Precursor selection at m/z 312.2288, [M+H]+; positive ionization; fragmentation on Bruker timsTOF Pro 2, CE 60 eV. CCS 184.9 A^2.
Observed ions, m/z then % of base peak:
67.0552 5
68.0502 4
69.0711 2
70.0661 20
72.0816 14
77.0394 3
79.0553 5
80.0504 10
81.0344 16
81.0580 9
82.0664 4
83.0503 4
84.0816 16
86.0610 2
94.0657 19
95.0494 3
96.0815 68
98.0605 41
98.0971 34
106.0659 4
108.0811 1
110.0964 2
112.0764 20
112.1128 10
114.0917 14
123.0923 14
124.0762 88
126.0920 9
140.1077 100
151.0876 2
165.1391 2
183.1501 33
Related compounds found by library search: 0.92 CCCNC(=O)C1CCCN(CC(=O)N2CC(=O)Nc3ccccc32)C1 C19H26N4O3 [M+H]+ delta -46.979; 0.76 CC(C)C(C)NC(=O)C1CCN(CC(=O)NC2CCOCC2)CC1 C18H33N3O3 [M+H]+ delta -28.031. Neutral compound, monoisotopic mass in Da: 311.2209. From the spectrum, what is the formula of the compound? C16H29N3O3. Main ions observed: 140.1077 C8H14NO+, 124.0762 C7H10NO+, 96.0815 C6H10N+. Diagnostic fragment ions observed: 84.0816 = tetrahydropyridinium (piperidine type). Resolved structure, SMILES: C(=O)(CN1CCCC(C(=O)NCCC)C1)NC1CCOCC1.
